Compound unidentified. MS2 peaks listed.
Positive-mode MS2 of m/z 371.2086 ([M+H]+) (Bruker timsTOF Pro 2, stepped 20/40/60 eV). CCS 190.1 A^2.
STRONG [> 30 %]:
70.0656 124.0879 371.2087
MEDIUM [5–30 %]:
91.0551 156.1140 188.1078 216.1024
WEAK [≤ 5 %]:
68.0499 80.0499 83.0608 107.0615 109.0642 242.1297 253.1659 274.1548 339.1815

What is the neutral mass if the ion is [M+H]+? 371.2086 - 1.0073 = 370.2013 Da.
Considering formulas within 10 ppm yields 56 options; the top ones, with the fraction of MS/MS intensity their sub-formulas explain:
C13H26N10OS +0.4 ppm, 100%
C20H26N4O3 +2.2 ppm, 100%
C10H24F2N10O3 +3.3 ppm, 100%
C14H27N8O2P +5.0 ppm, 100%
Fragment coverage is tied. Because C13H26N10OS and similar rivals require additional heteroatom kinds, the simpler C20H26N4O3 is chosen (+2.2 ppm; RDBE 10).
Key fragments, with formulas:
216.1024 C13H14NO2+, loss of C7H13N3O
188.1078 C12H14NO+, loss of C8H13N3O2
156.1140 C7H14N3O+, loss of C13H13NO2
124.0879 C6H10N3+, loss of C14H17NO3
70.0656 C4H8N+, loss of C16H19N3O3; pyrrolinium (proline/pyrrolidine immonium)
Hence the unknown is c1(CCOC)cc(NC(=O)C2CCCN2C(=O)Cc2ccccc2)n(C)n1, corresponding to C20H26N4O3.
